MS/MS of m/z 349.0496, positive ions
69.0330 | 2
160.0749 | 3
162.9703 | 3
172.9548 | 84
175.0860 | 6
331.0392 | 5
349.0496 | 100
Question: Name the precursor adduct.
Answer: [M+H]+
Question: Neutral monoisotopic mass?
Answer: 348.0432
Question: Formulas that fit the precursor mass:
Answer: C11H9ClN10S (+0.7 ppm), C17H14Cl2N2O2 (-2.6 ppm), C8H16Cl2FN6O2P (-2.9 ppm); 65 CHNOPSFCl formulas within 5 ppm
Question: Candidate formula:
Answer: C17H14Cl2N2O2
Question: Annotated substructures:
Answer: amide; lactam; benzene ring; aryl chloride
Question: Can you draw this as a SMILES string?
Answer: O=C(Nc1ccc(N2CCCC2=O)cc1)c1ccc(Cl)c(Cl)c1
Question: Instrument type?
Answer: Orbitrap ID-X
Question: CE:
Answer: stepped or merged NCE 20/30/60
